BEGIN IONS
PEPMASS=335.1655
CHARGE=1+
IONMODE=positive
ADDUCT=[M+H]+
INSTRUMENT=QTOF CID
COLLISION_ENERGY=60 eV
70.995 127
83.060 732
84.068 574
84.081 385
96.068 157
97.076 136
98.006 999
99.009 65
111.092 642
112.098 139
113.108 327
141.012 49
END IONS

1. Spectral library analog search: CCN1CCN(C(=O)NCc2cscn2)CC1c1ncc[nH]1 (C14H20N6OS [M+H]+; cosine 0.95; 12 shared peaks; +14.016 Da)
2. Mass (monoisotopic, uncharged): 334.1576
3. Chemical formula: C15H22N6OS
4. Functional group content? tertiary amine; urea; piperazine; imidazole; thiazole
5. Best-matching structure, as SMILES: CCN1CCN(C(=O)NCc2cscn2)CC1c1nccn1C
